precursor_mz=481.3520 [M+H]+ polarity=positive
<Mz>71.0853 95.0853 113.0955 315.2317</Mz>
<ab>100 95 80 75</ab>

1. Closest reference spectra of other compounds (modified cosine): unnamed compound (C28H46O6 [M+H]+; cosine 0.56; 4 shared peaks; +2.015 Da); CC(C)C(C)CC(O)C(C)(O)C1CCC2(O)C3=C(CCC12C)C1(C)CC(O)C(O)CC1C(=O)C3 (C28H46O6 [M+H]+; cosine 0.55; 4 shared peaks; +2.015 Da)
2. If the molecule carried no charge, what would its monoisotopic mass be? 480.3451
3. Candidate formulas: C22H41FN10O (-0.3 ppm), C28H48O6 (-0.8 ppm), C24H45ClN8 (-1.8 ppm), C26H48ClF3N2 (-2.3 ppm), C25H49FO7 (-3.1 ppm); 27 CHNOPSFCl formulas within 5 ppm
4. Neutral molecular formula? C28H48O6
5. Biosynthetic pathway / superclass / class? Terpenoids; Steroids; Ergostane steroids
6. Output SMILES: CC(C)C(C)C(O)C(O)C(C)C1CCC2C3COC(=O)C4CC(O)C(O)CC4(C)C3CCC12C
7. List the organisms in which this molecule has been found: Vicia faba, Catharanthus roseus, Arabidopsis thaliana and others
8. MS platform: Orbitrap ID-X
9. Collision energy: NCE 20%
